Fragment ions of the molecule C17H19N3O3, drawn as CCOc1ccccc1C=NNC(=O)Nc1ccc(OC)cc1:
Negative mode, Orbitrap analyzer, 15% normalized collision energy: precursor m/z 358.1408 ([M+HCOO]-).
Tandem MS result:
strong (>30%): 312.1345 163.0869 44.9977
medium (5-30%): 117.0453
